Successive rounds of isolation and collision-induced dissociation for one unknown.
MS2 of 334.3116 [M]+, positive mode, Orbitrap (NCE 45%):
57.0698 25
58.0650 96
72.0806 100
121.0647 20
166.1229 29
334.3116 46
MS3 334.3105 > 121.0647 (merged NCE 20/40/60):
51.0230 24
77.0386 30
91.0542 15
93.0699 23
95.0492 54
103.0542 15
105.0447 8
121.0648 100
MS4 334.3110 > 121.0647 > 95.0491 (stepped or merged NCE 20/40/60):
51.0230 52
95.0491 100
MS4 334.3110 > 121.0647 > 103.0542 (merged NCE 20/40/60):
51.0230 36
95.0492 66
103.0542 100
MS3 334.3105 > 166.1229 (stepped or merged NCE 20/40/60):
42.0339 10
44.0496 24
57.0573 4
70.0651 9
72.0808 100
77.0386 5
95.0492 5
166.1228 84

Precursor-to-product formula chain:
C22H40NO+ -(C14H31N)-> C8H9O+ -(C2H2)-> C6H7O+
C22H40NO+ -(C14H31N)-> C8H9O+ -(H2O)-> C8H7+
C22H40NO+ -(C12H24)-> C10H16NO+
Formula	C22H40NO+
Smiles	C(CCCC)CCCCCCC[N+](C)(C)CCOc1ccccc1
Name	Domiphen
